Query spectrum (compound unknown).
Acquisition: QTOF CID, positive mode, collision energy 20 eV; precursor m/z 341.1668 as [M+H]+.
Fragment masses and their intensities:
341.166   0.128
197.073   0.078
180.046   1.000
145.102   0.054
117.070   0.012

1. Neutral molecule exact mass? 340.1587
2. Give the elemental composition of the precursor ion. C20H22FN2O2+
3. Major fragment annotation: 197.073 C9H10FN2O2+; 180.046 C9H7FNO2+; 145.102 C11H13+
4. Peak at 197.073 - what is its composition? C9H10FN2O2+
5. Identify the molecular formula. C20H21FN2O2
6. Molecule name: 3-acetamido-4-fluoro-N-{[1-(2-methylphenyl)cyclopropyl]methyl}benzamide
7. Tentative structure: C1(CNC(=O)c2ccc(F)c(NC(C)=O)c2)(c2ccccc2C)CC1
